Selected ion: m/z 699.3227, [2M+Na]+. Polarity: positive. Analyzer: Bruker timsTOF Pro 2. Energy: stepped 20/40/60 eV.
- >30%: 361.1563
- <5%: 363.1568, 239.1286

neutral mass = 338.1664
formula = C17H26N2O3S
precursor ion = C34H52N4NaO6S2+
rdbe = 6
